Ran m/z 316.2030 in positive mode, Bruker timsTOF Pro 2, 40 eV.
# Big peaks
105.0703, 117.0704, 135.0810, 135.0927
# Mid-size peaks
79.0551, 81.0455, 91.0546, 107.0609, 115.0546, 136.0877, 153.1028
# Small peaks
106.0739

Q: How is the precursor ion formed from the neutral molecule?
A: [M+H]+
Q: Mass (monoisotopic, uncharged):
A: 315.1947
Q: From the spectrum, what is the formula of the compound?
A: C18H25N3O2
Q: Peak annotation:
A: 135.0927 C8H11N2+; 135.0810 C9H11O+; 105.0703 C8H9+
Q: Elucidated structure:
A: CC(NCC1CCCOC1c1ccn[nH]1)c1cccc(CO)c1
